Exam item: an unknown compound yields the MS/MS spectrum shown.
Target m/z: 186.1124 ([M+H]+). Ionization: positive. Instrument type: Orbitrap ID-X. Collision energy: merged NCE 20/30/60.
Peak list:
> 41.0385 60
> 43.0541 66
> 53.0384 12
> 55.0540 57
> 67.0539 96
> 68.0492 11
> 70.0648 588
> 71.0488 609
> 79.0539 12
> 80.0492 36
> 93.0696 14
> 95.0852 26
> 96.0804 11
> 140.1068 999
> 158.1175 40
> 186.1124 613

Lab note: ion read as [M+H]+, so M = 186.1124 - 1.0073 = 185.1051 Da.
Result: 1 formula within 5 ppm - C9H15NO3, -0.4 ppm, RDBE 3.
Key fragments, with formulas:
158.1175 C8H16NO2+, loss of carbon monoxide (CO)
140.1068 C8H14NO+, loss of formic acid (or H2O + CO) (CH2O2)
80.0492 C5H6N+, loss of C4H10O3
71.0488 C4H7O+, loss of C5H9NO2
70.0648 C4H8N+, loss of C5H8O3; pyrrolinium (proline/pyrrolidine immonium)
67.0539 C5H7+, loss of C4H9NO3
55.0540 C4H7+, loss of C5H9NO3
43.0541 C3H7+, loss of C6H9NO3
41.0385 C3H5+, loss of C6H11NO3
Product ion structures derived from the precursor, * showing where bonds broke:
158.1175 *CCC(*)C1CCNC1C(=O)O
140.1068 *C1NCCC1C1CCCO1
71.0488 *C1CCCO1
70.0648 *C1CCNC1*
Verdict: O=C(O)C1NCCC1C1CCCO1 (formula C9H15NO3).
